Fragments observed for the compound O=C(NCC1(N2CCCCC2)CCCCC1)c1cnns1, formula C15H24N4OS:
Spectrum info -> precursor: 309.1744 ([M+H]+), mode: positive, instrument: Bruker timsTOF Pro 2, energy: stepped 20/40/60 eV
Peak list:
67.054, 7
77.039, 5
84.974, 5
86.097, 100
91.054, 8
93.070, 8
95.086, 38
102.001, 6
117.070, 5
151.058, 5
163.099, 10
179.053, 5
196.080, 26
224.086, 5
281.169, 65
309.175, 47
Collision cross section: 172.3
